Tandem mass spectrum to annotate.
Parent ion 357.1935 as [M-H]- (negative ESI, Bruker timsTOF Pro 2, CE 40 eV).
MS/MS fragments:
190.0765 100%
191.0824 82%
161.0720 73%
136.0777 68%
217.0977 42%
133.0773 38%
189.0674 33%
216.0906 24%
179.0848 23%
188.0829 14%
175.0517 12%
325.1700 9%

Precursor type [M-H]-; M(neutral) = 357.1935 + 1.0073 = 358.2008 Da.
Q: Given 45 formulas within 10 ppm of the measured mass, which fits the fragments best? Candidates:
C19H26N4O3 +0.8 ppm, 100%
C12H26N10OS -1.1 ppm, 95%
C14H27ClN8O +3.2 ppm, 93%
C13H27N8O2P +3.7 ppm, 100%
C12H23FN10O2 +5.1 ppm, 98%
Rather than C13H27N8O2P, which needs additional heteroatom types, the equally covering C19H26N4O3 is selected (+0.8 ppm, RDBE 9).
Sub-formulas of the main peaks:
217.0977 C12H13N2O2-, loss of C7H12N2O
191.0824 C10H11N2O2-, loss of C9H14N2O
190.0765 C10H10N2O2-, loss of C9H15N2O
189.0674 C10H9N2O2-, loss of C9H16N2O
161.0720 C9H9N2O-, loss of C10H16N2O2
136.0777 C8H10NO-, loss of C11H15N3O2
133.0773 C8H9N2-, loss of C11H16N2O3
Fragment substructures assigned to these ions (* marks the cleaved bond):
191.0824 *CN(*)C(=O)c1cc(O)nc(C(C)C)c1
190.0765 *CN(*)C(=O)c1cc(O)nc(C(C)C)c1
189.0674 *CN(*)C(=O)c1cc(O)nc(C(C)C)c1
136.0777 *c1cc(O)nc(C(C)C)c1
Taken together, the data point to 4-[(2S,4R)-2-(4,5-dimethyl-1H-imidazol-2-yl)-4-methoxypyrrolidine-1-carbonyl]-6-(propan-2-yl)pyridin-2-ol (C19H26N4O3; Cc1nc(C2CC(OC)CN2C(=O)c2cc(O)nc(C(C)C)c2)[nH]c1C).
